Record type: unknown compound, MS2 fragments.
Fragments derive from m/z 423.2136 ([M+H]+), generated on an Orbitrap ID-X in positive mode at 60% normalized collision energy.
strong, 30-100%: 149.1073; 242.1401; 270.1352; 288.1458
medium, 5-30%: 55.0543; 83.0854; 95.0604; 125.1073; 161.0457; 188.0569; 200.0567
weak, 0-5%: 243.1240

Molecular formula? C22H26N6O3. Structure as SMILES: COc1ccc(NC(=O)c2cn(-c3cc(N4CCCC(C)C4)ncn3)cn2)c(OC)c1. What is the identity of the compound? N-(2,4-DIMETHOXYPHENYL)-1-[6-(3-METHYLPIPERIDIN-1-YL)PYRIMIDIN-4-YL]-1H-IMIDAZOLE-4-CARBOXAMIDE.
